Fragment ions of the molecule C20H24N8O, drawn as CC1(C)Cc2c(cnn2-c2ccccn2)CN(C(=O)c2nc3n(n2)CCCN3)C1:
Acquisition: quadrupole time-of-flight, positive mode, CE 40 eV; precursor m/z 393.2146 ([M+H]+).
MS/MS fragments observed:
mz: 118.053 145.077 151.062 157.065 171.080 172.088 226.135
Abundance: 2.4 10.8 10.3 3.0 2.8 100.0 14.1
